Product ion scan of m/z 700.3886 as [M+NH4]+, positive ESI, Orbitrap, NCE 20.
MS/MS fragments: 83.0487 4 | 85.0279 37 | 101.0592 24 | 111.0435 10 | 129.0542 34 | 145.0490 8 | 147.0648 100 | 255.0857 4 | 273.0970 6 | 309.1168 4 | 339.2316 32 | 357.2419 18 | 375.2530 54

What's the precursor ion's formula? C35H58NO13+. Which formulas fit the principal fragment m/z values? 375.2530 C23H35O4+; 147.0648 C6H11O4+; 85.0279 C4H5O2+. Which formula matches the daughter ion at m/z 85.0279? C4H5O2+. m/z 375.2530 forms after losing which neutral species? C12H23NO9. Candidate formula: C35H54O13. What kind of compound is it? Steroids and steroid derivatives / Steroid lactones. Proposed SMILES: CC1OC(OC2CCC3(C)C(CCC4C3CCC3(C)C(C5=CC(=O)OC5)CCC43O)C2)C(OC2OC(CO)C(O)C(O)C2O)C(O)C1O. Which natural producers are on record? Digitalis lanata.
